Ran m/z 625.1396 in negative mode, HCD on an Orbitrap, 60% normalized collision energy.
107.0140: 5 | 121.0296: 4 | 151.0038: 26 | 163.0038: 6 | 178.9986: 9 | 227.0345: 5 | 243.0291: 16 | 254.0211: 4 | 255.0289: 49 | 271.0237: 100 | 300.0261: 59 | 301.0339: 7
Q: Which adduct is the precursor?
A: [M-H]-
Q: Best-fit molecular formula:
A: C27H30O17
Q: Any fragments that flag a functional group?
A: 151.0038 = flavonoid A-ring RDA ion (1,3A-)
Q: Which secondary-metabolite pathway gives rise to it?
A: Shikimates and Phenylpropanoids; Flavonoids
Q: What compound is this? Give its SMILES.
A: O=c1c(OC2OC(CO)C(OC3OC(CO)C(O)C(O)C3O)C(O)C2O)c(-c2ccc(O)c(O)c2)oc2cc(O)cc(O)c12
